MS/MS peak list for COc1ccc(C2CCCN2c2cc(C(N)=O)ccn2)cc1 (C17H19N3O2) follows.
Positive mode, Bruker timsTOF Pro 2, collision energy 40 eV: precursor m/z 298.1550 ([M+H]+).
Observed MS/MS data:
Big peaks (> 30 %): 190.098. Mid-size peaks (5–30 %): 91.055	105.071	107.050	121.040	121.066	129.071	131.050	146.073	150.067	161.097	175.075. Small peaks (≤ 5 %): 119.050	128.063	138.067	145.077	173.072	188.083.
